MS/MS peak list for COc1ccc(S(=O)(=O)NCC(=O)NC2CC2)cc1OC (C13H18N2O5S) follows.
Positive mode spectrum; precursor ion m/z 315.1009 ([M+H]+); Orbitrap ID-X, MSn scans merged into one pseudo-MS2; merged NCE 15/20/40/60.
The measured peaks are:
tall, > 30 %: 58.0650 [C3H8N+]	66.0463	137.0596 [C8H9O2+]	201.0217 [C8H9O4S+]
medium, 5–30 %: 77.0385 [C6H5+]	79.0540 [C6H7+]	94.0411 [C6H6O+]	95.0490 [C6H7O+]	97.0758 [C5H9N2+]	122.0360 [C7H6O2+]	155.0701	230.0483 [C9H12NO4S+]
